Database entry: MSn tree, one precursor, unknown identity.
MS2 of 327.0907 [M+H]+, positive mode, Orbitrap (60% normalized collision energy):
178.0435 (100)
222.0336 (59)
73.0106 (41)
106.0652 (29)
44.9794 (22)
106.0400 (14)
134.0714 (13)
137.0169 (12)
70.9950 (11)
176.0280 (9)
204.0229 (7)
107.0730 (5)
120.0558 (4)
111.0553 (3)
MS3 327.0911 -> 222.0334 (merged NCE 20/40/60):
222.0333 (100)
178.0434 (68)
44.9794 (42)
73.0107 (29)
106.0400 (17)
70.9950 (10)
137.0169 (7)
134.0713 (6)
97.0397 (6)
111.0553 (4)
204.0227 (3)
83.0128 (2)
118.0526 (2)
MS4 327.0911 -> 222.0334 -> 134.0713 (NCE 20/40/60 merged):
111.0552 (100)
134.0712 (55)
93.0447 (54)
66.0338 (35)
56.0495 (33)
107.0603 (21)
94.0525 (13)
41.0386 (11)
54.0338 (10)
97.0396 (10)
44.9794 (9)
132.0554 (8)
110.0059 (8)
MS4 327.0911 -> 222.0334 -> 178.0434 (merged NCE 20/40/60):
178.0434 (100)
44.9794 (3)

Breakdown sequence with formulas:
C16H15N4O2S+ -(C7H7N)-> C9H8N3O2S+ -(CO2)-> C8H8N3S+
{"formula": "C16H14N4O2S", "smiles": "Cc1nc(-c2ncccn2)sc1C(=O)OC(C)c1ccncc1"}
